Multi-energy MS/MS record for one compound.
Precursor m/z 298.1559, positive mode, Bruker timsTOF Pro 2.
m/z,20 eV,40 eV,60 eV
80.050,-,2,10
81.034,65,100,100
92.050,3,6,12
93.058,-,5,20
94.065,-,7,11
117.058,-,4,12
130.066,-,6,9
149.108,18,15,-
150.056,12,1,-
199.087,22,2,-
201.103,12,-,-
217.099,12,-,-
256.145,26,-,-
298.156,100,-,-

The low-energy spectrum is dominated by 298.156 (C17H20N3O2+), the high-energy spectrum by 81.034 (C5H5O+).
ADDUCT: [M+H]+
FRAGMENTS: 256.145 C15H18N3O+; 201.103 C12H13N2O+; 199.087 C12H11N2O+; 150.056 C8H8NO2+; 149.108 C9H13N2+; 117.058 C8H7N+; 94.065 C6H8N+; 93.058 C6H7N+
FORMULA: C17H19N3O2
NAME: (4R,5S)-1-cyclopropyl-4-{[(furan-2-yl)methyl]amino}-5-(pyridin-3-yl)pyrrolidin-2-one
SMILES: O=C1CC(NCc2ccco2)C(c2cccnc2)N1C1CC1
